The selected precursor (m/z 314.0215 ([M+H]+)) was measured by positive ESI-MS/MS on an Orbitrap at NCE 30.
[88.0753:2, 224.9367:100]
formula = C13H16BrNOS
fragments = 224.9367 C9H6BrS+
smiles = CCN(CCO)Cc1csc2c(Br)cccc12
